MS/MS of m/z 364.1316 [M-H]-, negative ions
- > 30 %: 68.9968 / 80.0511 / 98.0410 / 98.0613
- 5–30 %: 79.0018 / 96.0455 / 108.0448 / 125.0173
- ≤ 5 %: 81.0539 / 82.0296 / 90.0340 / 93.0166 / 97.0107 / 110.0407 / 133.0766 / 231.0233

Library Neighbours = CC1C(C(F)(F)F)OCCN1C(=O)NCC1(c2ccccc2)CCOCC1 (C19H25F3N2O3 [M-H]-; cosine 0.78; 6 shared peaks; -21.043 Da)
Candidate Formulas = C15H22F3N3O2S (+1.1 ppm), C10H25FN3O8P (+7.0 ppm), C10H23N9O2S2 (-7.5 ppm); 83 CHNOPSFCl formulas within 10 ppm
Formula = C15H22F3N3O2S
Precursor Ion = C15H21F3N3O2S-
Fragments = 108.0448 C6H6NO-, 98.0613 C5H8NO-, 96.0455 C5H6NO-, 93.0166 C3H3F2O-, 82.0296 C4H4NO-, 80.0511 C5H6N-, 68.9968 CF3-
Rdbe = 5
Groups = urea, morpholine, thiazole, trifluoromethyl
Smiles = c1(C)nc(CC(C)C)c(NC(=O)N2CCOC(C(F)(F)F)C2C)s1
Instrument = Bruker timsTOF Pro 2
Collision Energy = 60 eV
Ccs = 183.0
